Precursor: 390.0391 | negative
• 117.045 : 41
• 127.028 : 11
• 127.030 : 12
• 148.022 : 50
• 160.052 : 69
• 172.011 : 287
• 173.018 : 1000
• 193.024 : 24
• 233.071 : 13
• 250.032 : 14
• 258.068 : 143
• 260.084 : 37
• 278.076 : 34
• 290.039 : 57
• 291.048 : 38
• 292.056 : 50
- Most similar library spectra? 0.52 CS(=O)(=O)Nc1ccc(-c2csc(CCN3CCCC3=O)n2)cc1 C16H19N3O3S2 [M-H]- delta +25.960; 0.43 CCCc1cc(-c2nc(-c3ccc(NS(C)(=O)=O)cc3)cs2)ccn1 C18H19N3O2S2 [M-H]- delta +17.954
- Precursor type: [M-H]-
- Monoisotopic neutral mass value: 391.0461
- Formula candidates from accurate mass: C13H11ClN9O2P (+0.5 ppm), C17H14FN3O3S2 (+0.8 ppm), C11H16F3N3O5S2 (-5.0 ppm), C13H11F6NO6 (-6.9 ppm), C16H13F4NO4S (-9.6 ppm); 192 CHNOPSFCl formulas within 10 ppm
- Formula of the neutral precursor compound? C17H14FN3O3S2
- What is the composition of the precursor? C17H13FN3O3S2-
- Rings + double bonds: 12
- Contained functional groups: amide, aniline nitrogen, sulfonamide, benzene ring, thiazole, aryl fluoride
- Putative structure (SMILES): CS(=O)(=O)Nc1ccccc1C(=O)Nc1nc(-c2ccccc2F)cs1
- MS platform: Bruker timsTOF Pro 2
- CE: 60 eV
- Collision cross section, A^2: 187.4
